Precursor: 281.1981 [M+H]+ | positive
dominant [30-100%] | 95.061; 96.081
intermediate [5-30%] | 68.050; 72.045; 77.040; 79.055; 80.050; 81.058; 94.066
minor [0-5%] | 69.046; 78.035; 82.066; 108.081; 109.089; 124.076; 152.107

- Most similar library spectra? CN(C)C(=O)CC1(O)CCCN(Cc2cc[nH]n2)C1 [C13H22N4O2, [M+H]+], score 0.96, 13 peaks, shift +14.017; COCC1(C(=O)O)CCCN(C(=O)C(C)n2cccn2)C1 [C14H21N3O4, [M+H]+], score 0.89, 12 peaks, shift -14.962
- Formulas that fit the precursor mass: C11H25FN4O3 (-0.9 ppm), C14H24N4O2 (+3.2 ppm), C13H29ClN2O2 (-3.3 ppm); 8 CHNOPSFCl formulas within 10 ppm
- From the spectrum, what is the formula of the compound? C14H24N4O2
- Identify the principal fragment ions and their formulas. 96.081 C6H10N+; 95.061 C5H7N2+; 94.066 C6H8N+; 81.058 C5H7N+; 80.050 C5H6N+; 79.055 C6H7+; 72.045 C3H6NO+; 68.050 C4H6N+
- Key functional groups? amide, alcohol, tertiary amine, piperidine, pyrazole
- Elucidated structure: Cc1c[nH]nc1CN1CCCC(O)(CC(=O)N(C)C)C1
- Which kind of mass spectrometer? Bruker timsTOF Pro 2
- Collision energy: 60 eV
